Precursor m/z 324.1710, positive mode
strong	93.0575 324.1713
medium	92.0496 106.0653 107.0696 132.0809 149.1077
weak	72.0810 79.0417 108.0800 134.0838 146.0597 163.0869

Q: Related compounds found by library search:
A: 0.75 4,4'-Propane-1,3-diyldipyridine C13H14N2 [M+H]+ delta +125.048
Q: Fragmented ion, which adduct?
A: [M+H]+
Q: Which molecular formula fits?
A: C19H21N3O2
Q: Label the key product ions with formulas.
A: 163.0869 C9H11N2O+, 149.1077 C9H13N2+, 132.0809 C9H10N+, 108.0800 C7H10N+, 106.0653 C7H8N+, 93.0575 C6H7N+, 92.0496 C6H6N+, 72.0810 C4H10N+
Q: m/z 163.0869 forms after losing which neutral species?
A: C10H11NO
Q: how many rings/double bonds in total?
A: 11
Q: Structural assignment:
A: CC(Oc1ccc(C#N)cc1)C(=O)N(Cc1cccnc1)C(C)C
Q: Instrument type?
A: Bruker timsTOF Pro 2
Q: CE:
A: 20/40/60 eV combined
Q: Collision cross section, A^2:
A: 170.5
